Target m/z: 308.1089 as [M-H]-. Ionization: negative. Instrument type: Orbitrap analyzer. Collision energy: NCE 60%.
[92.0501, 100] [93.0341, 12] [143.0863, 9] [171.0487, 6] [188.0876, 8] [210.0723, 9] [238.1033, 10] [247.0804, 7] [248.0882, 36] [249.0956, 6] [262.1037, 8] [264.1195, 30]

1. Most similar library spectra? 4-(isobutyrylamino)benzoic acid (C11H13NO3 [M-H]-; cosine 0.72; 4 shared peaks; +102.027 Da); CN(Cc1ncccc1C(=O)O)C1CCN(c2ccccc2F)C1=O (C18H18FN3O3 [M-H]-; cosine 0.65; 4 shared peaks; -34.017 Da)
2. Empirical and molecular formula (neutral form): C19H16FNO2
3. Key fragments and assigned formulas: 264.1195 C18H15FN-, 262.1037 C18H13FN-, 248.0882 C17H11FN-, 238.1033 C16H13FN-, 92.0501 C6H6N-
4. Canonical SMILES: Oc1cc(-c2ccc(F)cc2)n(-c2ccccc2)c(=O)c1CC
